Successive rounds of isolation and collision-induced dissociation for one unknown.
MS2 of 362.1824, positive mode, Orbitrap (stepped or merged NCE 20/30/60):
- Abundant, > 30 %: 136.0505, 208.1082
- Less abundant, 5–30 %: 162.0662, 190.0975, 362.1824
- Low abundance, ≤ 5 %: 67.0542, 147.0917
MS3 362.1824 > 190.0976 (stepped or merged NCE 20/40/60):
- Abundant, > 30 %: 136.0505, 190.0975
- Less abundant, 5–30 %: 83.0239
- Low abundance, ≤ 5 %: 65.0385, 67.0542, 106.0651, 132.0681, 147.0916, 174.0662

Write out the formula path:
C17H24N5O4+ -(C7H12N2O3)-> C10H12N3O+
How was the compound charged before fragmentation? [M+H]+
State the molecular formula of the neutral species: C17H23N5O4
Molecular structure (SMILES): C1(c2cc(NC(=O)C(=O)Nc3cc(C(C)C)on3)n(C)n2)CCCOC1
